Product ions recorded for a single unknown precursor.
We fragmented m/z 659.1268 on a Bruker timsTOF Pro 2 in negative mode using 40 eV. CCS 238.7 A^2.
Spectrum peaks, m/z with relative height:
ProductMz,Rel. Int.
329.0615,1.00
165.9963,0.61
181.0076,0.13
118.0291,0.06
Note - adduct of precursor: [2M-H]-
What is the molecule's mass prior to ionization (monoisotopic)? 330.0674
Formula, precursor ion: C32H27N4O8S2-
Ion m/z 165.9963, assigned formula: C7H4NO2S-
Chemical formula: C16H14N2O4S
Identify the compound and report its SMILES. N#Cc1ccc(S(=O)(=O)NC(Cc2ccccc2)C(=O)O)cc1
